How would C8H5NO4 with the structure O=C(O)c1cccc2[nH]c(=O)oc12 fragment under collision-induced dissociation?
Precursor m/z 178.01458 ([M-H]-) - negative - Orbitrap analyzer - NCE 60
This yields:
41.99807 = 100.0; 78.03434 = 6.7; 91.01839 = 4.9; 134.02408 = 17.8
